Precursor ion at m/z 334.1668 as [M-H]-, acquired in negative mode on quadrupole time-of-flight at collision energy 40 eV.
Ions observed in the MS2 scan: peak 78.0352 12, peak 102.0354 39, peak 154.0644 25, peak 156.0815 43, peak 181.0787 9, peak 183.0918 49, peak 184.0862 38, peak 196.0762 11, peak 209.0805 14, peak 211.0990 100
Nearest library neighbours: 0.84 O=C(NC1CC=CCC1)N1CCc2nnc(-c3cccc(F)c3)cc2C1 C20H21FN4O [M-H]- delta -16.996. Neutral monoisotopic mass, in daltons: 335.1746. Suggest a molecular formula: C19H21N5O. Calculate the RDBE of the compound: 12. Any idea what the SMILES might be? O=C(NC1CC=CCC1)N1CCc2nnc(-c3ccncc3)cc2C1.
